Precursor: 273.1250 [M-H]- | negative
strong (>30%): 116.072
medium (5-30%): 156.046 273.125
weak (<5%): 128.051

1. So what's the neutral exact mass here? 274.1317
2. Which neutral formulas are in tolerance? C15H18N2O3 (+1.9 ppm), C12H19FN2O4 (-2.2 ppm), C8H15FN8O2 (+7.6 ppm); 18 CHNOPSFCl formulas within 10 ppm
3. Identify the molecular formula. C15H18N2O3
4. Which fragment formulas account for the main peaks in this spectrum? 156.046 C10H6NO-, 128.051 C9H6N-, 116.072 C5H10NO2-
5. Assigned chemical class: Organic acids and derivatives / Carboxylic acids and derivatives
6. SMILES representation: CC(C)C(NC(=O)Cc1c[nH]c2ccccc12)C(=O)O
7. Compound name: 2-[2-(1H-indol-3-yl)acetamido]-3-methylbutanoic acid
8. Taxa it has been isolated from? Solanum lycopersicum
9. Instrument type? Bruker timsTOF Pro 2
10. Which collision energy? 20/40/60 eV combined
11. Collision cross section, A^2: 171.5
